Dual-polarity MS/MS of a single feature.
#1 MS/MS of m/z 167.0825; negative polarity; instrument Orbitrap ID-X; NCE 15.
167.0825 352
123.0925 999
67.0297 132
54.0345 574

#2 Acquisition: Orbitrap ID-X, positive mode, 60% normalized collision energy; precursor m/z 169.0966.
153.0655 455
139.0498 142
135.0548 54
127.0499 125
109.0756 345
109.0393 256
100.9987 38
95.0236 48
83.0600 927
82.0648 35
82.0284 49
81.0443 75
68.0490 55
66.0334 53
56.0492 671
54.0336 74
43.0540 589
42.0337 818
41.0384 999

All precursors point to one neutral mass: 168.0898 from 167.0825 as [M-H]-; 168.0893 from 169.0966 as [M+H]+.
What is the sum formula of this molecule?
C8H12N2O2
Which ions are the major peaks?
from the [M-H]- precursor, 123.0925 C7H11N2-, 67.0297 C3H3N2-
Give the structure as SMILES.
CC(C)c1cc(C(=O)O)n(C)n1
